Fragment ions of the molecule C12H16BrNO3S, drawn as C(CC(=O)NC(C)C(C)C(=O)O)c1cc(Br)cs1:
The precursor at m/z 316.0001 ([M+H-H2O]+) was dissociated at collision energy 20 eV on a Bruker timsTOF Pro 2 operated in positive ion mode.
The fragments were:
• 83.049 (100) "C5H7O+"
• 100.077 (61) "C5H10NO+"
• 259.976 (7) "C9H11BrNOS+"
• 260.974 (22)
• 261.970 (16)
• 316.002 (24) "C12H15BrNO2S+"
CCS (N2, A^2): 157.1
